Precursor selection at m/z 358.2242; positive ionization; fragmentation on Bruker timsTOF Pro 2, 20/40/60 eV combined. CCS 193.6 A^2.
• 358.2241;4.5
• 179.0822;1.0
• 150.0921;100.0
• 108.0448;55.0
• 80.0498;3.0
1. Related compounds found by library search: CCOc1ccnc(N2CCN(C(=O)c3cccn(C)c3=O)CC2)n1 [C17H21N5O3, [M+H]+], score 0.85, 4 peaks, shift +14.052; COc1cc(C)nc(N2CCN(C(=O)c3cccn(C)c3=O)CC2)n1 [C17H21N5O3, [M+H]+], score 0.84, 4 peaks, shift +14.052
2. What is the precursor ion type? [M+H]+
3. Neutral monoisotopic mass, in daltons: 357.2165
4. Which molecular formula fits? C19H27N5O2
5. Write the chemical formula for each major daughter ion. 150.0921 C9H12NO+, 108.0448 C6H6NO+, 80.0498 C5H6N+
6. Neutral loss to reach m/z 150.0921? C10H16N4O
7. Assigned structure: C(=O)(NC1CCC(=O)N(C)C1c1ccnn1C)c1ccn(C(C)C)c1C
